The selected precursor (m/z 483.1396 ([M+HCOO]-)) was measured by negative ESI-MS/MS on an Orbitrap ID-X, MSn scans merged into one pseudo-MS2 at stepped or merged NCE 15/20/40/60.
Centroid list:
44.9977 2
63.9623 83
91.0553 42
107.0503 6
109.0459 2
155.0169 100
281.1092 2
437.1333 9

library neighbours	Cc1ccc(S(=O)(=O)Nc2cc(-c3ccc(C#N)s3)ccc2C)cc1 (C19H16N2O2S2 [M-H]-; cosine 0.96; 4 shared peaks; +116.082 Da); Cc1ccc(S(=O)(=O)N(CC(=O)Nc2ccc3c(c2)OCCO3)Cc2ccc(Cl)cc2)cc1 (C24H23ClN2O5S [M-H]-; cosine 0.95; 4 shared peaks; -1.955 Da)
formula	C24H23FN2O3S
precursor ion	C25H24FN2O5S-
rdbe	14
groups	amide, aniline nitrogen, sulfonamide, benzene ring, aryl fluoride
smiles	Cc1ccc(S(=O)(=O)N2CCCc3cc(NC(=O)Cc4ccc(F)cc4)ccc32)cc1
